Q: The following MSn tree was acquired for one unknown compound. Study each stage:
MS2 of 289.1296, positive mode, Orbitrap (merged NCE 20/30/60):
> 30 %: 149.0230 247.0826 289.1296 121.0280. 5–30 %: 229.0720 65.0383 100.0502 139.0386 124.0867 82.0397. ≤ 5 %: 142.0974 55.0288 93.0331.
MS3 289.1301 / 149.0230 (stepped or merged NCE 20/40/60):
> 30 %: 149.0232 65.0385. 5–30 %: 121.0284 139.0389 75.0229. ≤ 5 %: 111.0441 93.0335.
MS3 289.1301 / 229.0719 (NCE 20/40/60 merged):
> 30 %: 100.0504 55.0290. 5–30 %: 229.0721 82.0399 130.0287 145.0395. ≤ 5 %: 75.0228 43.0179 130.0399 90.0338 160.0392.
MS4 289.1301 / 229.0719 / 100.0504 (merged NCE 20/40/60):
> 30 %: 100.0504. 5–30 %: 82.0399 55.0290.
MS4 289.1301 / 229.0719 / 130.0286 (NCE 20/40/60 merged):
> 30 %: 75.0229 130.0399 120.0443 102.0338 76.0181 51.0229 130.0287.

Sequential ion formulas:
C14H17N4O3+, minus C6H12N4 gives C8H5O3+
C14H17N4O3+, minus C3H8O gives C11H9N4O2+, minus C3H5N3O gives C8H4NO+
Precursor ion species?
[M+H]+
From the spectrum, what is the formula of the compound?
C14H16N4O3
Proposed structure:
CC(C)n1ncnc1CNC(=O)c1cccc(C(=O)O)c1
